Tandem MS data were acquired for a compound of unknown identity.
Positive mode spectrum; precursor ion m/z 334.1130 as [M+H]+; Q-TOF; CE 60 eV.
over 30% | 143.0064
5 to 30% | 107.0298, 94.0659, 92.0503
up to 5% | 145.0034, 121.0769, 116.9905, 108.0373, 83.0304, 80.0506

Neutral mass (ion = [M+H]+): 334.1130 - 1.0073 = 333.1057 Da.
Of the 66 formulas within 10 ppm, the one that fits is C17H17ClFN3O (+3.9 ppm, RDBE 10).
Given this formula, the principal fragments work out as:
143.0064 C7H5ClF+, loss of C10H13N3O
108.0373 C7H5F+, loss of C10H13ClN3O
107.0298 C7H4F+, loss of C10H14ClN3O
Substructure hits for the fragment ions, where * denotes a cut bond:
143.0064 *Cc1ccc(F)cc1Cl
108.0373 *Cc1ccc(F)cc1*
107.0298 *Cc1ccc(F)cc1*
Everything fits CN1C(=O)CC(NCc2ccc(F)cc2Cl)C1c1cccnc1, a C17H17ClFN3O molecule.
